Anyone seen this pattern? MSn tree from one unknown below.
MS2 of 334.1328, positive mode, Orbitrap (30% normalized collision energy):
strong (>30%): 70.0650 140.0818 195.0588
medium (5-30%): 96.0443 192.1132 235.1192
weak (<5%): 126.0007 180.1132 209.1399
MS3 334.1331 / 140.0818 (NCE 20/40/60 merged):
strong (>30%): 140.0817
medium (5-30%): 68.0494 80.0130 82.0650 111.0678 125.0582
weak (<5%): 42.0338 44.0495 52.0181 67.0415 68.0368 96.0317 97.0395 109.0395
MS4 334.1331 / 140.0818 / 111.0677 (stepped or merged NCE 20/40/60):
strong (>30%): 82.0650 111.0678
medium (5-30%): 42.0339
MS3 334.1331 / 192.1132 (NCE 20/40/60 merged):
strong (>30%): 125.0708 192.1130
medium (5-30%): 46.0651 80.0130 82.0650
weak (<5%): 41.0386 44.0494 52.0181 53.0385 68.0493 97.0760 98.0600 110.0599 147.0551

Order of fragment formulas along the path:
C15H20N5O2S+, minus C9H10N2OS gives C6H10N3O+, minus HN2 gives C6H9NO+
C15H20N5O2S+, minus C5H6N2OS gives C10H14N3O+
{"adduct": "[M+H]+", "formula": "C15H19N5O2S", "smiles": "CN(C)c1ccc(OC2CCN(C(=O)Nc3cccs3)C2)nn1"}
